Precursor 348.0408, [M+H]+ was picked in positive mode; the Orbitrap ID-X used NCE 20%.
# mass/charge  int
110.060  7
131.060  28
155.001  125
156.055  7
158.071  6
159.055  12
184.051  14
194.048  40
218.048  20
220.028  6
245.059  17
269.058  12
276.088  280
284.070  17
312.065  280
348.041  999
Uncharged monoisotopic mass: 347.0341. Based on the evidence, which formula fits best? C15H11Cl2N5O. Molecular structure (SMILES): O=c1c(Cl)c(NCc2ccccn2)cnn1-c1cccc(Cl)n1.
